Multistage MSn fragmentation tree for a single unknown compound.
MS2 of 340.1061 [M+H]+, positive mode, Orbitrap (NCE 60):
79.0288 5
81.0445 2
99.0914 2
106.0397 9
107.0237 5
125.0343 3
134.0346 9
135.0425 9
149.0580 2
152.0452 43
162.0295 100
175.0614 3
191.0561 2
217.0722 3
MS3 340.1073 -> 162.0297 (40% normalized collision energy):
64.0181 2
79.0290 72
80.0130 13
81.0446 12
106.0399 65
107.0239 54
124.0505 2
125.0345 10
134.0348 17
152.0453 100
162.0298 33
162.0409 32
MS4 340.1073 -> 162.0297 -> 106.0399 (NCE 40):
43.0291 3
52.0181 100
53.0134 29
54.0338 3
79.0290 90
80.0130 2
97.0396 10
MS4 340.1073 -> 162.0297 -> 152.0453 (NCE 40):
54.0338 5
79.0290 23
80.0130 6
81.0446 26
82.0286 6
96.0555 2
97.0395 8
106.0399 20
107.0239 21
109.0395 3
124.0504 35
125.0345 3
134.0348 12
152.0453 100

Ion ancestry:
C13H18N5O4S+ -(C6H14N2O2S)-> C7H4N3O2+ -(C2O2)-> C5H4N3+
1. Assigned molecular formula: C13H17N5O4S
2. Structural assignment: CC1CN(C(=O)c2cnc3[nH]c(=O)[nH]c3c2)CCN1S(C)(=O)=O
